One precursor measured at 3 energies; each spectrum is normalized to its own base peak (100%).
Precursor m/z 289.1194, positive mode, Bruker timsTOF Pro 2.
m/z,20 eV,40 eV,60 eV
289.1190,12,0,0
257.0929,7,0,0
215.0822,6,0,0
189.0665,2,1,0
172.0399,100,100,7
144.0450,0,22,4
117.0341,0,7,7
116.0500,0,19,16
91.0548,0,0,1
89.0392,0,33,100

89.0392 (C7H5+) becomes the base peak at high energy, while 172.0399 (C10H6NO2+) holds that role at low energy.
Adduct: [M+H]+
Formula: C15H16N2O4
Name: methyl 3-{[4-(1,3-oxazol-5-yl)phenyl]formamido}butanoate
Smiles: COC(=O)CC(C)NC(=O)c1ccc(-c2cnco2)cc1
